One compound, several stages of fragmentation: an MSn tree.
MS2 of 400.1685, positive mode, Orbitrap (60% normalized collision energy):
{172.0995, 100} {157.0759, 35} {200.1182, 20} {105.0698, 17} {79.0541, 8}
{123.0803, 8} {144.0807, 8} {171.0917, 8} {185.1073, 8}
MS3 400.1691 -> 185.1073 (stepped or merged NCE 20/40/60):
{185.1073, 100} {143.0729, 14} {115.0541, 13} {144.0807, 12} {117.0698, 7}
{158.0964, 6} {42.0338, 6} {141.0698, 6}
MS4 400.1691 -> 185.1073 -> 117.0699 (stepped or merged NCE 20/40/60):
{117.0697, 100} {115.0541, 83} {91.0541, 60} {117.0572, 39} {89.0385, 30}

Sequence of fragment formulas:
C21H26N3O3S+ -(C9H13NO3S)-> C12H13N2+ -(C3H4N2)-> C9H9+
Q: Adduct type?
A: [M+H]+
Q: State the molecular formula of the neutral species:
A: C21H25N3O3S
Q: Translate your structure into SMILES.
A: COc1cc(C)c(C)cc1S(=O)(=O)NCCc1ccc(-c2ccnn2C)cc1
Q: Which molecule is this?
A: 2-methoxy-4,5-dimethyl-N-{2-[4-(1-methyl-1H-pyrazol-5-yl)phenyl]ethyl}benzene-1-sulfonamide
